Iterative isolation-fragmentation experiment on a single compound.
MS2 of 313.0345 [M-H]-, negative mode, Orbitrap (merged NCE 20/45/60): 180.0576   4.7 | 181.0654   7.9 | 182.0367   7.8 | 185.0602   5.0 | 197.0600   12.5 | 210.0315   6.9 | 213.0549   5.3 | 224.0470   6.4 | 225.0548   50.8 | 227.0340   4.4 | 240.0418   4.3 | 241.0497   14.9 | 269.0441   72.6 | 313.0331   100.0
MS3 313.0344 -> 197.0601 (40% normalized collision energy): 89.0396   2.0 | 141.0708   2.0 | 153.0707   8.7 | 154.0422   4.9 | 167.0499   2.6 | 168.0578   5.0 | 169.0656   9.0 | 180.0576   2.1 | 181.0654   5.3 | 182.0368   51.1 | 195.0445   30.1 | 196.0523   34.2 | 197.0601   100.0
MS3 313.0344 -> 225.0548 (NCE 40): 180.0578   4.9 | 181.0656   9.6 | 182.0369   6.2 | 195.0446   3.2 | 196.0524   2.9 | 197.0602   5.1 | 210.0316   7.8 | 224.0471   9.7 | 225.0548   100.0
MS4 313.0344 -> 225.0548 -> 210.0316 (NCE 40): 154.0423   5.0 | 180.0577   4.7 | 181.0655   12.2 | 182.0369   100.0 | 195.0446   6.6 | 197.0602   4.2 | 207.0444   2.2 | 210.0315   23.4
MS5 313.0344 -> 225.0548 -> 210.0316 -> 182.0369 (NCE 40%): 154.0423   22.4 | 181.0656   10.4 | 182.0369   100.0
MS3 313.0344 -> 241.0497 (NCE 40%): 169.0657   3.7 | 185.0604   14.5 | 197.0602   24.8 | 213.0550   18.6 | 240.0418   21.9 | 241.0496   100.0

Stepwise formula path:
C16H9O7- -(C3O5)-> C13H9O2-
C16H9O7- -(C2O4)-> C14H9O3- -(CH3)-> C13H6O3- -(CO)-> C12H6O2-
C16H9O7- -(C2O3)-> C14H9O4-
formula	C16H10O7
smiles	Cc1cc2c(c(O)c1C(=O)O)C(=O)c1c(O)cc(O)cc1C2=O
name	Endocrocin
reported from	Cortinarius sanguineus, Cortinarius cinnabarinus, Aspergillus fumigatus, Aspergillus amstelodami
